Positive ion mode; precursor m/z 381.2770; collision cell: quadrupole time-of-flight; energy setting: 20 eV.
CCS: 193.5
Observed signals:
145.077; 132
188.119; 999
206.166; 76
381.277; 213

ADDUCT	[M+H]+
FORMULA	C22H32N6
SMILES	c1c(C)ccc2nc(CN(C)CC3CCCN(CC)C3c3cnn(C)c3)cn12
